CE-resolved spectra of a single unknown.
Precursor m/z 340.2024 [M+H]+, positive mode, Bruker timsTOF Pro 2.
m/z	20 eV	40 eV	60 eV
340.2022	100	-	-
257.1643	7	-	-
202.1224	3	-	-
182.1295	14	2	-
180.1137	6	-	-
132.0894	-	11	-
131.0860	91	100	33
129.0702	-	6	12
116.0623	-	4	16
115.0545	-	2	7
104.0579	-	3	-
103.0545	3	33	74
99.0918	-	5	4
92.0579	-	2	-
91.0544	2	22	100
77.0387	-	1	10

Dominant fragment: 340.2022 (C20H26N3O2+) at low energy, 91.0544 (C7H7+) at high energy.
Assigned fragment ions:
182.1295 C9H16N3O+; 131.0860 C10H11+; 129.0702 C10H9+; 116.0623 C9H8+; 103.0545 C8H7+; 91.0544 C7H7+; 77.0387 C6H5+
Predicted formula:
C20H25N3O2
Structure, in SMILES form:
Cc1cc(CN2CCN(C(=O)C3(c4ccccc4)CCC3)CC2)no1
